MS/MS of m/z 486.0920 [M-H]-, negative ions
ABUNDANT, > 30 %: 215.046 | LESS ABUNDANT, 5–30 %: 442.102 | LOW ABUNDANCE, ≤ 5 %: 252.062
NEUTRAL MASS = 487.0991
CANDIDATE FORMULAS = C23H16F3N3O6 (+0.3 ppm), C20H17F4N3O7 (-2.0 ppm), C12H28Cl2FN7O4S2 (-2.6 ppm), C13H24ClF2N3O12 (-4.9 ppm), C20H21Cl2F6N3 (-4.9 ppm); 212 CHNOPSFCl formulas within 5 ppm
FORMULA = C23H16F3N3O6
FRAGMENTS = 442.102 C22H15F3N3O4-
GROUPS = carboxylic acid; benzene ring; pyrimidine; trifluoromethyl
SMILES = Cn1c(=O)oc2cc(-n3cc(C(=O)O)c(=O)n(C4CCc5c4cccc5C(F)(F)F)c3=O)ccc21
NAME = Fulacimstat
INSTRUMENT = Orbitrap ID-X
COLLISION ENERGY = NCE 20
